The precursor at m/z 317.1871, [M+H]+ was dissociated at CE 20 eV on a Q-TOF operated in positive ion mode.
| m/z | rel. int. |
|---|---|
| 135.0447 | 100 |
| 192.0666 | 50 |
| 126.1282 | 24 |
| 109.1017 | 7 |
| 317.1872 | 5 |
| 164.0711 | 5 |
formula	C18H24N2O3
smiles	COc1ccc(C(=O)NCC(=O)NCCC2=CCCCC2)cc1
